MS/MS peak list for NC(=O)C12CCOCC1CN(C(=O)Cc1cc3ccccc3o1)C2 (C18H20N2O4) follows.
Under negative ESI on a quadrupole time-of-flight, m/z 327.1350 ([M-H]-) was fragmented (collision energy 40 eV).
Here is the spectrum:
98.062; 24 = C5H8NO- / 126.055; 145 = C6H8NO2- / 129.035; 232 = C9H5O- / 131.049; 95 = C9H7O- / 157.029; 387 = C10H5O2-
169.098; 999 = C8H13N2O2-
CCS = 181.2
